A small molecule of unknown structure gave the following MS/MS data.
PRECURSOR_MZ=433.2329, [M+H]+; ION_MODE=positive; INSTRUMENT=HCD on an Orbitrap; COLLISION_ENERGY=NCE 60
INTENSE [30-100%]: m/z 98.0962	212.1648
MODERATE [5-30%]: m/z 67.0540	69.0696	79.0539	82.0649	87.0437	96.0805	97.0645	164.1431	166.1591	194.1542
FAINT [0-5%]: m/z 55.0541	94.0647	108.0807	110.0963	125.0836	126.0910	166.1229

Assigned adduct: [M+H]+. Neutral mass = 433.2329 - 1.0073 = 432.2256 Da.
Mass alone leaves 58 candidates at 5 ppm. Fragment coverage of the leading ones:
C23H32N2O6 -1.0 ppm, 100%
C18H33ClN6O4 +1.0 ppm, 100%
C17H33N6O5P +1.4 ppm, 100%
C16H32N8O4S -2.5 ppm, 100%
Fragment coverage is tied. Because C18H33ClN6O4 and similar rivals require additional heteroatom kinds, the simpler C23H32N2O6 is chosen (-1.0 ppm; RDBE 9).
Fragment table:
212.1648 C12H22NO2+, loss of C11H11NO4
194.1542 C12H20NO+, loss of C11H13NO5
98.0962 C6H12N+, loss of C17H21NO6
97.0645 C6H9O+, loss of C17H24N2O5
87.0437 C4H7O2+, loss of C19H26N2O4
69.0696 C5H9+, loss of C18H24N2O6
67.0540 C5H7+, loss of C18H26N2O6
Product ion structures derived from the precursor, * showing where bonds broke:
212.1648 *CC1CCN(CC2(O)CCOCC2)CC1
194.1542 *CC1CCN(CC2(*)CCOCC2)CC1
97.0645 *CC1(*)CCOCC1
87.0437 *OC1CCOC1
The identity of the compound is C1COCCC1(O)CN1CCC(COc2noc3cccc(OC4CCOC4)c23)CC1, formula C23H32N2O6.
